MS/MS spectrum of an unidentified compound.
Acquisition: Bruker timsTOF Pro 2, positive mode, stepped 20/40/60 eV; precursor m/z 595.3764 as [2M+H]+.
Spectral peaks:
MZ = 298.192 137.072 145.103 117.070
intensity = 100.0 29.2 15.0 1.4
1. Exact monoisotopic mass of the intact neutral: 297.1841
2. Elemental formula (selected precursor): C36H47N6O2+
3. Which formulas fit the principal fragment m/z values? 298.192 C18H24N3O+; 145.103 C11H13+; 137.072 C7H9N2O+
4. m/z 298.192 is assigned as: C18H24N3O+
5. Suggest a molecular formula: C18H23N3O
6. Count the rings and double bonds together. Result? 9
7. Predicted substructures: amide; benzene ring; pyrazole
8. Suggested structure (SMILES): C(=O)(NCC1CCCc2ccccc21)c1cn[nH]c1C(C)C
